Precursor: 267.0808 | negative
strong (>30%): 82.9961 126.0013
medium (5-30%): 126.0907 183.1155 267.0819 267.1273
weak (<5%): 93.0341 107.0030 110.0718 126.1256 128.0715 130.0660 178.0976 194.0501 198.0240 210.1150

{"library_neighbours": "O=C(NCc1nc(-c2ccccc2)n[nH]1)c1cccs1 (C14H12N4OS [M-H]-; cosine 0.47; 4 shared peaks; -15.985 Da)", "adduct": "[M-H]-", "candidate_formulas": "C12H16N2O3S (-0.3 ppm), C10H18F2N2S2 (+0.5 ppm), C11H18ClFO4 (+1.2 ppm), C9H14F2N2O5 (+3.7 ppm), C8H15F2N4O2P (-7.4 ppm); 30 CHNOPSFCl formulas within 10 ppm", "formula": "C12H16N2O3S", "fragments": "128.0715 C6H10NO2-, 126.0907 C7H12NO-, 126.0013 C5H4NOS-, 110.0718 C7H10O-, 93.0341 C6H5O-, 82.9961 C4H3S-", "groups": "amide, morpholine, thiophene", "smiles": "O=C(NCCC(=O)N1CCOCC1)c1cccs1", "instrument": "Bruker timsTOF Pro 2", "collision_energy": "stepped 20/40/60 eV", "ccs": "161.2"}
